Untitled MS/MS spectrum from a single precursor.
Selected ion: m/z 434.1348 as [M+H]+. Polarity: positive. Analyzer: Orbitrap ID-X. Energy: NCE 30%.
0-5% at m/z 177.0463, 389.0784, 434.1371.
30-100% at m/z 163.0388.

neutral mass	433.1272
precursor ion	C21H22F2N3O3S+
fragments	389.0784 C19H15F2N2O3S+
neutral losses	C2H7N (dimethylamine or ethylamine) to 389.0784
formula	C21H21F2N3O3S
rdbe	12
groups	amide; tertiary amine; benzene ring; thiazole; aryl fluoride
smiles	CN(C)CCCN(C(=O)c1ccc2c(c1)OCCO2)c1nc2c(F)cc(F)cc2s1
